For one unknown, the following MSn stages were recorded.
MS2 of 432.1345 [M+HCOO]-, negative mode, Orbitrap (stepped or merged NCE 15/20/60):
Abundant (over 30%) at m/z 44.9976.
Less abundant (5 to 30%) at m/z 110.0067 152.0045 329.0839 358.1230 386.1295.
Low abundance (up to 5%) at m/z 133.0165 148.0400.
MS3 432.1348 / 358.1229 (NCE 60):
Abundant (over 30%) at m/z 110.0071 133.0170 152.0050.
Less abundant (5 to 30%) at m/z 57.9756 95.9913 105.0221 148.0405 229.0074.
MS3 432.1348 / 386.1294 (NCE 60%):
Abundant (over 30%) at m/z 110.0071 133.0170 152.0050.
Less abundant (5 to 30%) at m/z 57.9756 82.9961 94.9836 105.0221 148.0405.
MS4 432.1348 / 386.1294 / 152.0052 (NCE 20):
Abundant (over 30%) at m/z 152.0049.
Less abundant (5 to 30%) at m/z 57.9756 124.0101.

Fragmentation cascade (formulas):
C19H22N5O5S-, minus CH2O2 gives C18H20N5O3S-
{"formula": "C18H21N5O3S", "smiles": "CCNC(=O)Cn1cc(-c2csc(-c3ccc(OCC)c(OC)c3)n2)nn1"}
